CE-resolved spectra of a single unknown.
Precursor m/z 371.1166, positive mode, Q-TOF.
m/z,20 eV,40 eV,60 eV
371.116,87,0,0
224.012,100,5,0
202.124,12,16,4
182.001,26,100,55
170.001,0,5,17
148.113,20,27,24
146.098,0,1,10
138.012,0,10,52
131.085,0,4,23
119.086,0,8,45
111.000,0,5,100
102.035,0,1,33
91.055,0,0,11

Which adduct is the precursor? [M+H]+
Formula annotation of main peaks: 224.012 C10H7ClNO3+, 202.124 C13H16NO+, 182.001 C8H5ClNO2+, 170.001 C7H5ClNO2+, 148.113 C10H14N+, 138.012 C7H5ClN+, 131.085 C10H11+, 119.086 C9H11+
Molecular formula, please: C20H19ClN2O3
Identify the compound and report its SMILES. Cc1cccc2c1CCN(C(=O)CCn1c(=O)oc3cc(Cl)ccc31)C2
